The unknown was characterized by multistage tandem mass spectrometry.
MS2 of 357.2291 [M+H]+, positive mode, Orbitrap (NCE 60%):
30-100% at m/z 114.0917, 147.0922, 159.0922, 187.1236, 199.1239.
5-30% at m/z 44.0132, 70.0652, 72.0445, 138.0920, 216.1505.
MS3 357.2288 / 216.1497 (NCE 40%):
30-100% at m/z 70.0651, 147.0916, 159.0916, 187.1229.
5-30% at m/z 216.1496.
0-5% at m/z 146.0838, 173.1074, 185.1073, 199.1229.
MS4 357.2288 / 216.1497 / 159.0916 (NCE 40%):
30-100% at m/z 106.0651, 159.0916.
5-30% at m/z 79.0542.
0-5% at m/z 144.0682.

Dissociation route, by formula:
C20H29N4O2+, minus C7H11NO2 gives C13H18N3+, minus C3H7N gives C10H11N2+
1. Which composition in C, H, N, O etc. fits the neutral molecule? C20H28N4O2
2. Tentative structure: CCNC(=O)CCCC(=O)N1CCCC(c2nc3ccc(C)cc3[nH]2)C1
